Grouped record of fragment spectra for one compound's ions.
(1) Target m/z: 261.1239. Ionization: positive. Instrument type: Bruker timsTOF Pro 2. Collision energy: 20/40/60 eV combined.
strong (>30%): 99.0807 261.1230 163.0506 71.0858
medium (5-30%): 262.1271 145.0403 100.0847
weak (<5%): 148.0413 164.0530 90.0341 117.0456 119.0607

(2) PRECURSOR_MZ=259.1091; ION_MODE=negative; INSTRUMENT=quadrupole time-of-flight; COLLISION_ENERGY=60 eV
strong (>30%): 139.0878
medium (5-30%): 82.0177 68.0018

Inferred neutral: 260.1166 from 261.1239 as [M+H]+; 260.1164 from 259.1091 as [M-H]-
{"formula": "C14H16N2O3", "fragments": "from the [M+H]+ precursor, 163.0506 C8H7N2O2+, 145.0403 C8H5N2O+, 71.0858 C5H11+", "smiles": "CC(C)(C)Cc1nc(-c2cccc(C(=O)O)c2)no1", "name": "3-[5-(2,2-dimethylpropyl)-1,2,4-oxadiazol-3-yl]benzoic acid"}
